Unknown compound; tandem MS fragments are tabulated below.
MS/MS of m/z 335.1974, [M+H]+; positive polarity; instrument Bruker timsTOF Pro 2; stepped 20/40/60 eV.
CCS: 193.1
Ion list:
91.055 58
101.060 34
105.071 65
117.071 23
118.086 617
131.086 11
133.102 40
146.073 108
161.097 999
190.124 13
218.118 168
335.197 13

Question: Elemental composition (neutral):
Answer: C18H26N2O4
Question: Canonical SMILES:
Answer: CC(C)(C)c1ccc(C(=O)NCC(=O)NCC2OCCCO2)cc1
